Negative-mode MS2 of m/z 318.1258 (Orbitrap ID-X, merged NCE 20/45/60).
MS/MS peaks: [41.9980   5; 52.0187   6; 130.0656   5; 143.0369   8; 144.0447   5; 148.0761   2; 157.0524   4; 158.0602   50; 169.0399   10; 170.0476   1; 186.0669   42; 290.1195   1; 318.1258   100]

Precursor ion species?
[M-H]-
Exact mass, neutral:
319.1321
What's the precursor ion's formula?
C19H16N3O2-
What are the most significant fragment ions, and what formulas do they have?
186.0669 C10H8N3O-, 169.0399 C10H5N2O-, 158.0602 C10H8NO-
m/z 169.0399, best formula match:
C10H5N2O-
Determine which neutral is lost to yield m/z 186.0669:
C9H8O
Hallmark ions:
41.9980 = cyanate
So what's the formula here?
C19H17N3O2
RDBE:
13
Predicted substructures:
amide; phenol; benzene ring; pyridine
Predicted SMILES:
O=C(CCc1ccccc1)NN=Cc1ccc2cccc(O)c2n1
